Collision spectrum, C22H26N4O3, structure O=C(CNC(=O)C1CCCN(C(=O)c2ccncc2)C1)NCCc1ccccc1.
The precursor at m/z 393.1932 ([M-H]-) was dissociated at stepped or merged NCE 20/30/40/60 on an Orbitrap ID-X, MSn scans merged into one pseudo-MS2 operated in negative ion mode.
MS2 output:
above 30% of base peak	61.988
5-30%	393.193; 325.184; 155.082; 73.041
below 5%	271.145; 259.146; 99.020; 41.998
